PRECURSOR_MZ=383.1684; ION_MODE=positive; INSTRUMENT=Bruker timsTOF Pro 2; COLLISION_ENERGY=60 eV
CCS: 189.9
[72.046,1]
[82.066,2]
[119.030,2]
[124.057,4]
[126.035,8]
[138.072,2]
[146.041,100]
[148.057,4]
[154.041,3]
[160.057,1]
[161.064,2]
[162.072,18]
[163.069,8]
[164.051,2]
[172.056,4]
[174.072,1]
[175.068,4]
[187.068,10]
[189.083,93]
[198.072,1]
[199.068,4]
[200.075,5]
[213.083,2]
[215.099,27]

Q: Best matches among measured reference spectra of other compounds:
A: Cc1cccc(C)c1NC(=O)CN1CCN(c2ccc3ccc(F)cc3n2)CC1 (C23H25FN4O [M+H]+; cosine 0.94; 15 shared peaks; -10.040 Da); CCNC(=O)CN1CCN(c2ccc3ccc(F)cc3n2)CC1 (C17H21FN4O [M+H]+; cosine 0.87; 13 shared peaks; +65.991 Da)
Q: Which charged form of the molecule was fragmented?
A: [M+H]+
Q: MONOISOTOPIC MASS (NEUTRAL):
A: 382.1605
Q: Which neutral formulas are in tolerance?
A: C21H20F2N4O (+1.6 ppm), C15H24F6O4 (+8.5 ppm), C10H26Cl2F2N8O (+9.6 ppm); 97 CHNOPSFCl formulas within 10 ppm
Q: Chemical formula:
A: C21H20F2N4O
Q: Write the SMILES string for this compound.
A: O=C(CN1CCN(c2ccc3ccc(F)cc3n2)CC1)Nc1ccc(F)cc1
